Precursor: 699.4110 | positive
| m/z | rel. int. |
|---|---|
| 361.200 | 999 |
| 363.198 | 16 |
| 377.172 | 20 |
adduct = [2M+Na]+
formula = C20H26N4O
fragments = 361.200 C20H26N4NaO+
instrument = Bruker timsTOF Pro 2
collision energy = 40 eV
ccs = 255.1
